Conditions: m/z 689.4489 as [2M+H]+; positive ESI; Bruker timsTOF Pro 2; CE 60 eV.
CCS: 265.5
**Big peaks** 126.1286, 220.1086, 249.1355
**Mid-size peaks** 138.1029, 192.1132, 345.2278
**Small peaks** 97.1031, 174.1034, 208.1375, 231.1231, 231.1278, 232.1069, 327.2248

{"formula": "C19H28N4O2", "smiles": "Cc1c(C2CC2)n[nH]c1NC(=O)C1CC(=O)N(C2CCCCCC2)C1"}
